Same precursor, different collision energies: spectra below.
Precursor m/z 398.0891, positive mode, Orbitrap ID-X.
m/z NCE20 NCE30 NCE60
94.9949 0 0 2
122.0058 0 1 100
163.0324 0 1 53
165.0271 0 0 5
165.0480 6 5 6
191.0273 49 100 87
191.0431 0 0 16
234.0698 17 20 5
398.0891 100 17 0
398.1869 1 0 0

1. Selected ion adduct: [M+H]+
2. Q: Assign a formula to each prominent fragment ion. 234.0698 C11H12N3OS+; 191.0431 C7H6F3N2O+; 191.0273 C9H7N2OS+; 163.0324 C8H7N2S+
3. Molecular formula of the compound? C16H14F3N5O2S
4. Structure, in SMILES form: Cn1nc(-c2cccs2)cc1C(=O)NCCn1nc(C(F)(F)F)ccc1=O
